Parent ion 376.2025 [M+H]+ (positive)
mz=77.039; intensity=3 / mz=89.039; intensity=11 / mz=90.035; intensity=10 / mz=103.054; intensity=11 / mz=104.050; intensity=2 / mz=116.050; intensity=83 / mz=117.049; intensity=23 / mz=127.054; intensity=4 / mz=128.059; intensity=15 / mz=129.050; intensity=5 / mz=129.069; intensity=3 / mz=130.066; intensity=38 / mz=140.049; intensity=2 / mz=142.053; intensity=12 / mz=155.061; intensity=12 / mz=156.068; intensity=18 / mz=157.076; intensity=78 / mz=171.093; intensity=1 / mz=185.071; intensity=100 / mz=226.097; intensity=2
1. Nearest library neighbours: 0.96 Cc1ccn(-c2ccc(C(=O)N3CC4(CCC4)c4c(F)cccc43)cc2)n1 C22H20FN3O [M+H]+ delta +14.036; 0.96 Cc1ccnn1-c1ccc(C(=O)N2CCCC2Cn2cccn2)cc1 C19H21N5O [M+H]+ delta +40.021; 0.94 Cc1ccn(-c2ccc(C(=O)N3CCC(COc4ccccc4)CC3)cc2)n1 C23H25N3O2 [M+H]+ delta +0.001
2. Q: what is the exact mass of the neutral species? 375.1947
3. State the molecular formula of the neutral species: C23H25N3O2
4. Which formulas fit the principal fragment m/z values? 185.071 C11H9N2O+, 157.076 C10H9N2+, 156.068 C10H8N2+, 130.066 C9H8N+, 116.050 C8H6N+
5. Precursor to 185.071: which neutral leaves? C12H17NO
6. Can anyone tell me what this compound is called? 1-[4-(3-methyl-1H-pyrazol-1-yl)benzoyl]-4-(4-methylphenoxy)piperidine
7. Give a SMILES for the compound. Cc1ccc(OC2CCN(C(=O)c3ccc(-n4ccc(C)n4)cc3)CC2)cc1
8. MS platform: Bruker timsTOF Pro 2
9. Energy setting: 60 eV
10. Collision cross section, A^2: 204.0
